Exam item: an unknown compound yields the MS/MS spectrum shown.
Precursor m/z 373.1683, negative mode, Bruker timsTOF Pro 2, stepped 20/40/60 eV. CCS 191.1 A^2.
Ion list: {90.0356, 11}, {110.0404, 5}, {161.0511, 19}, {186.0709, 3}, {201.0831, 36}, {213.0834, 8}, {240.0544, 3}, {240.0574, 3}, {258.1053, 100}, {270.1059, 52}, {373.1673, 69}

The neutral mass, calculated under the [M-H]- assumption, is 373.1683 + 1.0073 = 374.1756 Da.
81 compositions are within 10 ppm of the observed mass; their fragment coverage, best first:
C19H23FN4O3 +0.4 ppm, 100%
C12H23FN10OS -1.4 ppm, 99%
C12H20F2N10O2 +4.5 ppm, 99%
C20H27N2O3P -0.9 ppm, 98%
C11H27FN6O5S +2.2 ppm, 97%
The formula C19H23FN4O3 best accounts for the observed fragments, at +0.4 ppm and RDBE 10.
Taking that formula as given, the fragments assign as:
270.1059 C15H13FN3O-, loss of C4H9NO2
258.1053 C14H13FN3O-, loss of C5H9NO2
240.0574 C13H7FN3O-, loss of C6H15NO2
213.0834 C13H10FN2-, loss of C6H12N2O3
201.0831 C12H10FN2-, loss of C7H12N2O3
186.0709 C12H9FN-, loss of C7H13N3O3
161.0511 C9H6FN2-, loss of C10H16N2O3
Result: N-{[(2R,3S)-2-[1-(4-fluorophenyl)-1H-pyrazol-4-yl]-1-methyl-5-oxopyrrolidin-3-yl]methyl}-2-methoxypropanamide | C19H23FN4O3 | COC(C)C(=O)NCC1CC(=O)N(C)C1c1cnn(-c2ccc(F)cc2)c1
